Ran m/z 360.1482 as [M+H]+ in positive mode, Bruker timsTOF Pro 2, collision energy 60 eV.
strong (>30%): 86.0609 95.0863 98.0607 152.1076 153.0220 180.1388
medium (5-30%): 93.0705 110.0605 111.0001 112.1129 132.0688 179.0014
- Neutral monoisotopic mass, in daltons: 359.1401
- Best-matching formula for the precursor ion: C19H23ClN3O2+
- Interpreted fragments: 180.1388 C11H18NO+; 153.0220 C7H6ClN2+; 152.1076 C9H14NO+
- Neutral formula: C19H22ClN3O2
- Propose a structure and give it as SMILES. O=C(CCCc1nc(-c2ccc(Cl)cc2)no1)N1CCC2(CCC2)C1
